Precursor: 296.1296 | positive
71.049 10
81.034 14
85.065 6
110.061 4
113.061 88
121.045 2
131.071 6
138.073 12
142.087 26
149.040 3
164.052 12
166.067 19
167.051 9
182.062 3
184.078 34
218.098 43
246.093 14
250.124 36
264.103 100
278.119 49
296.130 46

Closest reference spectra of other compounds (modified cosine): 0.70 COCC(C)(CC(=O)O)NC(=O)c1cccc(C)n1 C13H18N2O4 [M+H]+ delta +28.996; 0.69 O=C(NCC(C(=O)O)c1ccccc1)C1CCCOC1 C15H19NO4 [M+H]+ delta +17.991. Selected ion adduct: [M+H]+. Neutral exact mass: 295.1220. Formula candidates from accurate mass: C15H18FNO4 (+1.1 ppm), C11H23ClN3O2P (+2.3 ppm), C11H17N7OS (+2.7 ppm), C13H23F2NS2 (-5.7 ppm), C8H21N7OS2 (-8.7 ppm); 27 CHNOPSFCl formulas within 10 ppm. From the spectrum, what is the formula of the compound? C15H18FNO4. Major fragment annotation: 278.119 C15H17FNO3+; 264.103 C14H15FNO3+; 250.124 C14H17FNO2+; 218.098 C13H13FNO+; 113.061 C6H9O2+. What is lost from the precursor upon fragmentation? H2O (water) to 278.119, CH4O (methanol) to 264.103, CH2O2 (formic acid (or H2O + CO)) to 250.124. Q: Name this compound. 2-(4-fluorophenyl)-3-[(3-methoxycyclobutyl)formamido]propanoic acid. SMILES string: c1(C(CNC(=O)C2CC(OC)C2)C(=O)O)ccc(F)cc1. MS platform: Bruker timsTOF Pro 2. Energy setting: 20 eV. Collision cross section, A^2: 163.1.
